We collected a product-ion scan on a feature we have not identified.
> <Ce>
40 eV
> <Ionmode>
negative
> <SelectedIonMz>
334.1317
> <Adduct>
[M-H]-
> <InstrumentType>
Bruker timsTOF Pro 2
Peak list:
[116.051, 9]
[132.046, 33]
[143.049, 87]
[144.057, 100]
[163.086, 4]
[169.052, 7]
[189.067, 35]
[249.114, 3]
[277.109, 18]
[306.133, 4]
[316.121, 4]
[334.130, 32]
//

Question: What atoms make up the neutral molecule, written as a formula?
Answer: C18H17N5O2
Question: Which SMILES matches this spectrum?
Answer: CNC(=O)c1ccc(C)c(NC(=O)c2ccc(-c3ncn[nH]3)cc2)c1
